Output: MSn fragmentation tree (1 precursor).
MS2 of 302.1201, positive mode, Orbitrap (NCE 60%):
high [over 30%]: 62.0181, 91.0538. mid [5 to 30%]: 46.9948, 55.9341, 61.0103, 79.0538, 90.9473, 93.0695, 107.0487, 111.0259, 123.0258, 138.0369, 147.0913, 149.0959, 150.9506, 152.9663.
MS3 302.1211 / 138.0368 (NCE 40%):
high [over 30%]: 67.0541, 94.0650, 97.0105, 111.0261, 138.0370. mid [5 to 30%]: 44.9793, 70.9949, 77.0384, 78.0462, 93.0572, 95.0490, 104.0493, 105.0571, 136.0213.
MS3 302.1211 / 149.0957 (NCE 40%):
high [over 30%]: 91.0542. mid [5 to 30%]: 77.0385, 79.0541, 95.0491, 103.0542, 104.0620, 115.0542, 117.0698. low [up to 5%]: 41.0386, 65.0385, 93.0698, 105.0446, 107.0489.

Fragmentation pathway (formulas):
C17H20NO2S+, minus C10H12O2 gives C7H8NS+
C17H20NO2S+, minus C7H7NOS gives C10H13O+
adduct	[M+H-H2O]+
formula	C17H21NO3S
smiles	CC(C)c1ccc(OCC(=O)NCC(O)c2cccs2)cc1
